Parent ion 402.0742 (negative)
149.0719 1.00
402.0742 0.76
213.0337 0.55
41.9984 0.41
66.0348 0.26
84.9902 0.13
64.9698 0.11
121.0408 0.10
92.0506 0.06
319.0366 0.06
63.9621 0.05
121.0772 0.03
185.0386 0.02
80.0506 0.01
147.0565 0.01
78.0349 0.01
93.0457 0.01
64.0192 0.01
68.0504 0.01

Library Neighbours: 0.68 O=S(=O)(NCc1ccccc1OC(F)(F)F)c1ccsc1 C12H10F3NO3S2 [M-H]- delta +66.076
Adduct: [M-H]-
Neutral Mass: 403.0814
Formula: C16H16F3N3O4S
Groups: lactam; sulfonamide; benzene ring; trifluoromethyl
Smiles: c1cc(CNS(=O)(=O)c2cc3n(c2)CCCNC3=O)ccc1OC(F)(F)F
Name: 1-OXO-N-{[4-(TRIFLUOROMETHOXY)PHENYL]METHYL}-1H,2H,3H,4H,5H-PYRROLO[1,2-A][1,4]DIAZEPINE-8-SULFONAMIDE
Instrument: Orbitrap ID-X, MSn scans merged into one pseudo-MS2
Collision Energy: NCE 20/40/45/60 merged
